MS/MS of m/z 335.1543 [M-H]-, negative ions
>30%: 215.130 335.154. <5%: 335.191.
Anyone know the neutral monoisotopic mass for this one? 336.1620. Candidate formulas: C15H26ClFN2O3 (-0.1 ppm), C16H24N4O2S (-1.3 ppm), C14H18F2N8 (-2.0 ppm); 19 CHNOPSFCl formulas within 5 ppm. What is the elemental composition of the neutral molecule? C16H24N4O2S. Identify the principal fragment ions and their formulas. 215.130 C12H15N4-. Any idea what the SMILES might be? CCCCS(=O)(=O)N1CCN(Cc2nc3ccccc3[nH]2)CC1. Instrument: Orbitrap ID-X. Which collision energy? NCE 20.
